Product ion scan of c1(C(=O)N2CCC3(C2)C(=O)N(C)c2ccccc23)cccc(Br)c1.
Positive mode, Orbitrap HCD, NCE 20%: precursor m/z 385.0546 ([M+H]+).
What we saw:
ProductMz|Int.
385.0542|100
201.1020|11
186.0912|8
182.9439|54
174.0914|2
